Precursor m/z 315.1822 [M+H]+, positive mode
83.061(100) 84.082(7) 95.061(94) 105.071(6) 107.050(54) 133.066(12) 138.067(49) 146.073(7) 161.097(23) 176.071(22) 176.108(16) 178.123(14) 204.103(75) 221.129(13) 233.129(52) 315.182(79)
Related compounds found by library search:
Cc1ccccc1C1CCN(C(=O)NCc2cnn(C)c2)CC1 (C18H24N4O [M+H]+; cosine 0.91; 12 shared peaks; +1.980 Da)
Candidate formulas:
C10H22N10S (-0.1 ppm), C17H22N4O2 (+2.1 ppm), C11H24F2N4O4 (-5.2 ppm), C12H28FN2O4P (-6.8 ppm), C10H27N4O5P (+9.6 ppm); 28 CHNOPSFCl formulas within 10 ppm
Candidate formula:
C17H22N4O2
Tentative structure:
c1(C2CCN(C(=O)NCc3c[nH]nc3C)CC2)ccc(O)cc1
Instrument:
Bruker timsTOF Pro 2
Collision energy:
stepped 20/40/60 eV
Collision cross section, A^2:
172.4
